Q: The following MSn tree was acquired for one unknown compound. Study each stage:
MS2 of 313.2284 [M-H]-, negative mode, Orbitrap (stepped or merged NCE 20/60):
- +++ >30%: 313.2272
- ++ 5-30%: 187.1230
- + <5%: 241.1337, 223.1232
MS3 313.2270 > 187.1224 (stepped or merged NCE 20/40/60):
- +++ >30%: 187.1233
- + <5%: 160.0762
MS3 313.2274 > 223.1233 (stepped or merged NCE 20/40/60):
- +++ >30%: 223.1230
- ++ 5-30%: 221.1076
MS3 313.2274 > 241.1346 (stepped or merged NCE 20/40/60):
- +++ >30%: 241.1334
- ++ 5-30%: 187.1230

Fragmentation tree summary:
C20H29N2O- -(C5H14O)-> C15H15N2-
C20H29N2O- -(C5H12)-> C15H17N2O-
Formula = C20H30N2O
Smiles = CCCC(CCC)C(=O)Nc1c2c(nc3c1CCC3)CCCC2
Name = N-{1H,2H,3H,5H,6H,7H,8H-CYCLOPENTA[B]QUINOLIN-9-YL}-2-PROPYLPENTANAMIDE
